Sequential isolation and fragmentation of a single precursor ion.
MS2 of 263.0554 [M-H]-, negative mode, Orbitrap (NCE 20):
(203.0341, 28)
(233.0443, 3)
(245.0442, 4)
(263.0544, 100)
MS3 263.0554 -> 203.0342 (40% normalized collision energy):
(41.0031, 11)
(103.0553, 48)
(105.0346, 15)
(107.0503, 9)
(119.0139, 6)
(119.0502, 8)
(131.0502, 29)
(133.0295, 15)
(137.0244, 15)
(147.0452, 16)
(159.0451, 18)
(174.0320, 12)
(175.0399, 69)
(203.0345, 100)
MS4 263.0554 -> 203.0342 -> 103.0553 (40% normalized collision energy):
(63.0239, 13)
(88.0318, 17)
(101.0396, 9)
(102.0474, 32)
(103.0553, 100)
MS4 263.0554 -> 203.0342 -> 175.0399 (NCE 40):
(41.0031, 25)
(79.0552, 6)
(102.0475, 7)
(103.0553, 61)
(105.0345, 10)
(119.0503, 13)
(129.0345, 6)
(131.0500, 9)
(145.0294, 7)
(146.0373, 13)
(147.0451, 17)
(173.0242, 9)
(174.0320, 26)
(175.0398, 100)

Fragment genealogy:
C13H11O6- -(C2H4O2)-> C11H7O4- -(CO)-> C10H7O3-
FORMULA: C13H12O6
NAME: Penialidin F
SMILES: CC1(O)Cc2oc3cc(O)c(O)cc3c(=O)c2CO1
REPORTED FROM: Penicillium simplicissimum, Penicillium janthinellum, Penicillium ianthinellum
